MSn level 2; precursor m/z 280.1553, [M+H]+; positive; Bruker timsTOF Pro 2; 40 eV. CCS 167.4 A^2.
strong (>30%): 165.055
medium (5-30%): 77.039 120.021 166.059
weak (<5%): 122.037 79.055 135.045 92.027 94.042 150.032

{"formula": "C15H21NO4", "smiles": "COc1cc(CN2CC(C)OC(C)C2)cc2c1OCO2"}
